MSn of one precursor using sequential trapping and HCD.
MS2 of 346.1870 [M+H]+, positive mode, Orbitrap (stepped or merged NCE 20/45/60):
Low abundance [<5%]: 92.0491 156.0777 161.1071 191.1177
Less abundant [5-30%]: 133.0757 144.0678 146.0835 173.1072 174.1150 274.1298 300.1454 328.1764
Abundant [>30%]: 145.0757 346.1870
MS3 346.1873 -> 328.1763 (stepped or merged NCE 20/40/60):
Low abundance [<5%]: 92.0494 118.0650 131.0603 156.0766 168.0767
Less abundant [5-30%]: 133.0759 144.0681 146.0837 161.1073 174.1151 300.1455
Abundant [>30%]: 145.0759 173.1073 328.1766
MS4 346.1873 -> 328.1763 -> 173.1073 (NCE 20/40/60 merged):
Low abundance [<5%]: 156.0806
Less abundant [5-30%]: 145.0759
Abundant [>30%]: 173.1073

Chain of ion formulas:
C17H24N5O3+ -(H2O)-> C17H22N5O2+ -(C6H9N3O2)-> C11H13N2+
Give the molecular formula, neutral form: C17H23N5O3. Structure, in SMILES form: COc1cc(OC)nc(NCc2ccnc(N3CCCC(O)C3)c2)n1.
